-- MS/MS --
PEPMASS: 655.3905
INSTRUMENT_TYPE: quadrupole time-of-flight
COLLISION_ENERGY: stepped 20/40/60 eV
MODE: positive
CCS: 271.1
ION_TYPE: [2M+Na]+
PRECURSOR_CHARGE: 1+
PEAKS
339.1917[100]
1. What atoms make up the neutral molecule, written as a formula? C16H24N6O
